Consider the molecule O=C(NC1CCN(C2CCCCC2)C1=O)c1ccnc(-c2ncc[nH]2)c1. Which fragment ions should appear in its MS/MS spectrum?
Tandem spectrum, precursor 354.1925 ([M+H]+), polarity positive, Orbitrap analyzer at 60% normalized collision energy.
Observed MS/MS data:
- large [over 30%]: 144.0554 [C8H6N3+],84.0442 [C4H6NO+]
- medium [5 to 30%]: 215.0928 [C11H11N4O+],187.0978 [C10H11N4+],172.0505 [C9H6N3O+],171.0665 [C9H7N4+],117.0446 [C7H5N2+],83.0854 [C6H11+],55.0542 [C4H7+]
- small [up to 5%]: 112.1119 [C7H14N+],56.0494 [C3H6N+]
